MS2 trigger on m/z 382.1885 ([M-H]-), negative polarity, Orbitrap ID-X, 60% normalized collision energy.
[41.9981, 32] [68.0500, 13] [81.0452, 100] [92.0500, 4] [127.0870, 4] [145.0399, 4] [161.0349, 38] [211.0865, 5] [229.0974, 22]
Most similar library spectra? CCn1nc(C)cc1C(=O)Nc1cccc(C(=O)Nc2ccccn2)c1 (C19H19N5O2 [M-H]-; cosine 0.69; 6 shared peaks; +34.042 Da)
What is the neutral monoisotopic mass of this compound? 383.1957
Candidate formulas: C20H25N5O3 (+0.1 ppm), C12H27ClFN9O2 (-0.7 ppm), C12H29N7O5S (+1.8 ppm), C15H34ClN5S2 (+3.6 ppm); 26 CHNOPSFCl formulas within 5 ppm
Which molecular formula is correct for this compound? C20H25N5O3
What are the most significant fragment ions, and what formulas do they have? 229.0974 C13H13N2O2-; 161.0349 C8H5N2O2-; 81.0452 C4H5N2-; 68.0500 C4H6N-; 41.9981 CNO-
Can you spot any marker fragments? 41.9981 = cyanate
Proposed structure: c1(C)cc(C(=O)Nc2ccccc2C(=O)N2CCC(C(N)=O)CC2)n(CC)n1
